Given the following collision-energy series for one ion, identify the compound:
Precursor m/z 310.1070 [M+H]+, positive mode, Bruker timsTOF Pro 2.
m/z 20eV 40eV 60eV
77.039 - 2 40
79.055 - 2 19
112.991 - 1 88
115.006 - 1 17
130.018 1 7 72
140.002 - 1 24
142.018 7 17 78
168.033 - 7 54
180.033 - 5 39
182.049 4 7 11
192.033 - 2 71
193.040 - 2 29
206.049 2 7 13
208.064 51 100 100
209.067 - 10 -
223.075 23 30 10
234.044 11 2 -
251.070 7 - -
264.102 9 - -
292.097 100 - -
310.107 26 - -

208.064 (C10H11ClN3+) becomes the base peak at high energy, while 292.097 (C13H15ClN5O+) holds that role at low energy.
MS2 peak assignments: 292.097 C13H15ClN5O+; 208.064 C10H11ClN3+; 206.049 C10H9ClN3+; 192.033 C9H7ClN3+; 182.049 C8H9ClN3+; 180.033 C8H7ClN3+; 168.033 C7H7ClN3+; 142.018 C5H5ClN3+. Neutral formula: C13H16ClN5O2. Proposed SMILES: Cc1noc(CC2(O)CCCN(c3ncc(Cl)cn3)C2)n1. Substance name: 1-(5-chloropyrimidin-2-yl)-3-[(3-methyl-1,2,4-oxadiazol-5-yl)methyl]piperidin-3-ol.
